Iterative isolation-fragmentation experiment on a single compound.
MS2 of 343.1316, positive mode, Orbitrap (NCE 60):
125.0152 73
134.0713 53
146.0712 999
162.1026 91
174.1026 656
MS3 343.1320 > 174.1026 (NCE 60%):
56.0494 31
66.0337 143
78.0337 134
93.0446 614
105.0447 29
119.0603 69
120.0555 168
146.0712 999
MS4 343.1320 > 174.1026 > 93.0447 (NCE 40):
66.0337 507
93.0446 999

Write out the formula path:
C18H20ClN4O+ -(C8H8ClNO)-> C10H12N3+
Adduct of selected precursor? [M+H]+. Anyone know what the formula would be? C18H19ClN4O. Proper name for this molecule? 2-(4-CHLOROPHENYL)-N-(2-{3-ETHYL-3H-IMIDAZO[4,5-B]PYRIDIN-2-YL}ETHYL)ACETAMIDE. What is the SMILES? C(=O)(Cc1ccc(Cl)cc1)NCCc1nc2cccnc2n1CC.
